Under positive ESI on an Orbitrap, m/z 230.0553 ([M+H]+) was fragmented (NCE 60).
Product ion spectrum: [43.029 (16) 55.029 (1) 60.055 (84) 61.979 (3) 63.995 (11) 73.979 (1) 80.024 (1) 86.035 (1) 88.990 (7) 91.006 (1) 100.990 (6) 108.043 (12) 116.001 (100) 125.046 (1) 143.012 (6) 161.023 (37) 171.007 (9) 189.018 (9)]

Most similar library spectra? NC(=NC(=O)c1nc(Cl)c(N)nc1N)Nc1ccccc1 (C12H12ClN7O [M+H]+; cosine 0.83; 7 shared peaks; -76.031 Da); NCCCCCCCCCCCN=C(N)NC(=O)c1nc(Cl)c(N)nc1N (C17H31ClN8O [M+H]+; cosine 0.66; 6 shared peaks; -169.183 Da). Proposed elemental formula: C6H8ClN7O. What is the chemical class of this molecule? Pyrazines. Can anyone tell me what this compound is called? Amiloride. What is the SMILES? Clc1nc(C(=O)N=C(N)N)c(N)nc1N.
